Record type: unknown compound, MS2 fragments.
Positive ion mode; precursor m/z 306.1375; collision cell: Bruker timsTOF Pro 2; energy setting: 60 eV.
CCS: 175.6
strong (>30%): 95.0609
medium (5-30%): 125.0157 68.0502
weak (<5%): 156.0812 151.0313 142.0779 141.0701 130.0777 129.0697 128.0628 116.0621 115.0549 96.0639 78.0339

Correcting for [M+H]+, the parent compound comes out at 306.1375 - 1.0073 = 305.1302 Da.
Taking C16H20ClN3O from the 30 candidates at 10 ppm (+2.4 ppm error, RDBE 8).
My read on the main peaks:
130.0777 C10H10+, loss of C6H11ClN3O
125.0157 C7H6Cl+, loss of C9H15N3O; chlorobenzyl
115.0549 C9H7+, loss of C7H14ClN3O
95.0609 C5H7N2+, loss of C11H14ClNO
68.0502 C4H6N+, loss of C12H15ClN2O
Pieces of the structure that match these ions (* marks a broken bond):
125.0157 *C(*)c1ccc(Cl)cc1
95.0609 *Cc1n[nH]cc1C
Annotation: Cc1c[nH]nc1CN1CC(CO)C(c2ccc(Cl)cc2)C1, C16H20ClN3O
